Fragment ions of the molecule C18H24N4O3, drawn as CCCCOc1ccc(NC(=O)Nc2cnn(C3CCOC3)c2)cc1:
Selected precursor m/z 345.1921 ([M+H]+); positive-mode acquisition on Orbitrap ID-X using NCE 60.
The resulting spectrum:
57.044 313
71.049 999
84.055 680
108.044 184
110.035 881
110.060 813
166.122 219
180.076 187
